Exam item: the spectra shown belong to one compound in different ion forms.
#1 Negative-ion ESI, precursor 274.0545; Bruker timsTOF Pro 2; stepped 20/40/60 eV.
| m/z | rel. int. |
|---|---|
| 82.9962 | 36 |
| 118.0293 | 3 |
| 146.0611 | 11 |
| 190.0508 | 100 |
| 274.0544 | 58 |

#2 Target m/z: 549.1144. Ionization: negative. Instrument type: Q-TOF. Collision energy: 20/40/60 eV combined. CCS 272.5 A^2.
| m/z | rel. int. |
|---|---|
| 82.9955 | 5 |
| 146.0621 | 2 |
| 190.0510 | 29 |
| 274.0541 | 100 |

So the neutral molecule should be 275.0618 from 274.0545 as [M-H]-, 275.0608 from 549.1144 as [2M-H]-.
Q: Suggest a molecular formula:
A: C14H13NO3S
Q: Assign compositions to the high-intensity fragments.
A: from the [M-H]- precursor, 190.0508 C10H8NO3-; 146.0611 C9H8NO-; 82.9962 C4H3S-
Q: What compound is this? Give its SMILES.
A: O=C(O)CCc1ccc(NC(=O)c2cccs2)cc1
